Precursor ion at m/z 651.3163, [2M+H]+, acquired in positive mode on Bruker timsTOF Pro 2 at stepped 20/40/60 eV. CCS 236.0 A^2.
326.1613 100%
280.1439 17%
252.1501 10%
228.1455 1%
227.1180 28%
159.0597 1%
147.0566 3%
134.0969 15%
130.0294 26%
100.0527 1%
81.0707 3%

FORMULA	C17H19N5O2
FRAGMENTS	326.1613 C17H20N5O2+, 227.1180 C14H15N2O+, 134.0969 C9H12N+, 130.0294 C8H4NO+, 81.0707 C6H9+
RDBE	11
GROUPS	amide, alcohol, nitrile, benzene ring
SMILES	c1c(C#N)cccc1C(=O)NC1CCCCC1n1cc(CO)nn1
NAME	3-cyano-N-[(1S,2R)-2-[4-(hydroxymethyl)-1H-1,2,3-triazol-1-yl]cyclohexyl]benzamide
